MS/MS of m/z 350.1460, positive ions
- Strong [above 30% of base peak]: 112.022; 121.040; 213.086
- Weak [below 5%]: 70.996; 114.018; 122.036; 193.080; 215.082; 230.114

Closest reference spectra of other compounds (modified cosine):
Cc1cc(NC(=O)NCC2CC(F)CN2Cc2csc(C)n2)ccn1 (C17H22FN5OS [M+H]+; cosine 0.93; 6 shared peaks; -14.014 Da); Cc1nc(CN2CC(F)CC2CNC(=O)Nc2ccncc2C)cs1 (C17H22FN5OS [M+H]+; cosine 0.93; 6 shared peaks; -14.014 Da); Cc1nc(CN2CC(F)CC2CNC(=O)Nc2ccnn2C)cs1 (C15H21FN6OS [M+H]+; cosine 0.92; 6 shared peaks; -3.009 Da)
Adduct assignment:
[M+H]+
What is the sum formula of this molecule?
C16H20FN5OS
Peak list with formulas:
213.086 C10H14FN2S+, 121.040 C6H5N2O+
How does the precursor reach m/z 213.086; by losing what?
C6H7N3O
Resolved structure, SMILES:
Cc1nc(CN2CC(F)CC2CNC(=O)Nc2cccnc2)cs1
Name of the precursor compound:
3-{[(2S,4S)-4-fluoro-1-[(2-methyl-1,3-thiazol-4-yl)methyl]pyrrolidin-2-yl]methyl}-1-(pyridin-3-yl)urea
Which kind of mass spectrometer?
Bruker timsTOF Pro 2
Energy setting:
40 eV
Collision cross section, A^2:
181.2
